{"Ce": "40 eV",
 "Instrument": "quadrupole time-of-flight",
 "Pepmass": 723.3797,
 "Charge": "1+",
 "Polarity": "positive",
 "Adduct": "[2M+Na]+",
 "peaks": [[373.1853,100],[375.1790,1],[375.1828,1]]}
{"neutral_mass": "350.1954", "formula": "C17H26N4O4"}
